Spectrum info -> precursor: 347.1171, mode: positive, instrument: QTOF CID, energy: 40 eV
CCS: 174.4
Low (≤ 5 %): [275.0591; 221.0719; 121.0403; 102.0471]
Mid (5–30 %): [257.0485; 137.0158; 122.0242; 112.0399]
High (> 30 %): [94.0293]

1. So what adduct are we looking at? [M+H]+
2. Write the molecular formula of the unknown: C18H19ClN2O3
3. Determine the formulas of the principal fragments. 257.0485 C14H10ClN2O+; 122.0242 C6H4NO2+; 94.0293 C5H4NO+
4. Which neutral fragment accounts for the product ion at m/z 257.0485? C4H10O2
5. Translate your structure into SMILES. CC1(C)COC(c2cccc(Cl)c2)CN1C(=O)c1cc(O)ccn1
